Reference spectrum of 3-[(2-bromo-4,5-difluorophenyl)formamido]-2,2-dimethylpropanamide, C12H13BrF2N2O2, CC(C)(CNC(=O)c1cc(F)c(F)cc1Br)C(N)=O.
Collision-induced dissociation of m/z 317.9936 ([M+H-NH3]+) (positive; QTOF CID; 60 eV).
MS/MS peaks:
m/z (Th),intensity,assignment
112.0122,999,C6H2F2+
140.0056,154,
190.9290,707,C6H2BrF2+
218.9269,453,C7H2BrF2O+
218.9363,561,
Ion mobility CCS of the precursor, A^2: 157.2
